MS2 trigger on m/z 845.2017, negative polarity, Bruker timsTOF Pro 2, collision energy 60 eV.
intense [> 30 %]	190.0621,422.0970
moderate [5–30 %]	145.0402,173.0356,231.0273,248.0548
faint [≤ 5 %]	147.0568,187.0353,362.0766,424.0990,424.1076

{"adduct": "[2M-H]-", "formula": "C19H16F3N3O5", "groups": "carboxylic acid, amide, benzene ring, imidazole, trifluoromethyl", "smiles": "O=C(O)CC(NC(=O)Cn1c(=O)[nH]c2ccccc21)c1ccc(OC(F)(F)F)cc1"}
